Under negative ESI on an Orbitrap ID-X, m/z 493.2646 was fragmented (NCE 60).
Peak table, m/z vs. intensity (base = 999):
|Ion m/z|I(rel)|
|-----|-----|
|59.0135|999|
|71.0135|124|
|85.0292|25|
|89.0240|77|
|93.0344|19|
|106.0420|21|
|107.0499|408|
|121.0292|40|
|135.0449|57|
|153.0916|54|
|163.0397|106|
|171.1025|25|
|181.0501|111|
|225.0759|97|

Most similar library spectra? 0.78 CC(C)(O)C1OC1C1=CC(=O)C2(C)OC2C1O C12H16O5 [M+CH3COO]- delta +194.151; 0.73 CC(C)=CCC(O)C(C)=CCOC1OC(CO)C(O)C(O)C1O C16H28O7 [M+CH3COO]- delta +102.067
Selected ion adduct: [M-H]-
What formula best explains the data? C23H42O11
Marker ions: 59.0135 = acetate or sugar cross-ring ion
Class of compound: Organic oxygen compounds > Organooxygen compounds > Carbohydrates and carbohydrate conjugates
Substructures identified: carboxylic acid; ester; alcohol
Deduced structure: CCC(C)C(CC(O)CC(=O)O)OC(=O)CC(O)CC(OC1OC(CO)C(O)C1O)C(C)CC
